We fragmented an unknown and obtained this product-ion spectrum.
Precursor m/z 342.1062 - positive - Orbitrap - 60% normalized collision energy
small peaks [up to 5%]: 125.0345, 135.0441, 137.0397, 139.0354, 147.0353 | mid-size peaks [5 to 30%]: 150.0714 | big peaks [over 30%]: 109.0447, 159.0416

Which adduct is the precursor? [M+H]+. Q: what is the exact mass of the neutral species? 341.0987. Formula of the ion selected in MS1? C15H15F3N3O3+. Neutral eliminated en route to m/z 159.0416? C7H9N3O3. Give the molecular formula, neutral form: C15H14F3N3O3. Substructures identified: carboxylic acid, amide, benzene ring, pyrazole, trifluoromethyl. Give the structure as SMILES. N(C)(Cc1ccccc1C(F)(F)F)C(=O)Cn1cc(C(=O)O)cn1.
